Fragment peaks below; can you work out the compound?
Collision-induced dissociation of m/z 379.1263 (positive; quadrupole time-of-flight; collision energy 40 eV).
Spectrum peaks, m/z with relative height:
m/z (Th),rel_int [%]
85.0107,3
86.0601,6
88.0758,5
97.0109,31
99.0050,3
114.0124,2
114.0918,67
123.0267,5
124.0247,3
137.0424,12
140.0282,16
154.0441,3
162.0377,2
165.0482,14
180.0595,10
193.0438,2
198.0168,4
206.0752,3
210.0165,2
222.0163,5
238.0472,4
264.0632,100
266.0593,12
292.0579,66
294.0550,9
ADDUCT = [M+H]+
PRECURSOR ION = C17H23N4O2S2+
NEUTRAL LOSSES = C4H9NO (morpholine) to 292.0579
FORMULA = C17H22N4O2S2
GROUPS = amide, thioether, morpholine, thiophene
SMILES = CC(Sc1nnc(Cc2cccs2)n1C1CC1)C(=O)N1CCOCC1
NAME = 2-({4-cyclopropyl-5-[(thiophen-2-yl)methyl]-4H-1,2,4-triazol-3-yl}sulfanyl)-1-(morpholin-4-yl)propan-1-one
